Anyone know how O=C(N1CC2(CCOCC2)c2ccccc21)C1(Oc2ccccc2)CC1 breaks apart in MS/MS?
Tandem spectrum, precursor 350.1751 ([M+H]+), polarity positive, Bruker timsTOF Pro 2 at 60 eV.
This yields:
#peak_mz	Intensity
77.0394	100
105.0703	99
130.0653	53
79.0551	52
103.0546	43
167.0734	41
144.0811	40
168.0810	39
156.0816	33
170.0967	31
182.0969	30
143.0732	29
Collision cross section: 181.3
